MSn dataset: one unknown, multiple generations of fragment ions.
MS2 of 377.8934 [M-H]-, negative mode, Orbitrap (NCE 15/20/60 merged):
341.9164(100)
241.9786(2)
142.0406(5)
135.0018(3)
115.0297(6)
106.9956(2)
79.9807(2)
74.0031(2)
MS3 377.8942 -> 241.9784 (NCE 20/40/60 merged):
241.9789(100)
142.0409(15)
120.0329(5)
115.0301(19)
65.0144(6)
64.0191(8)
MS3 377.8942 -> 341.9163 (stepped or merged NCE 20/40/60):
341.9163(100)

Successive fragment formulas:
C8H7Cl3N3O4S2- -(ClH)-> C8H6Cl2N3O4S2-
- Write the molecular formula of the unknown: C8H8Cl3N3O4S2
- Exam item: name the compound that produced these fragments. Clorsulon
- SMILES: Nc1cc(C(Cl)=C(Cl)Cl)c(S(N)(=O)=O)cc1S(N)(=O)=O
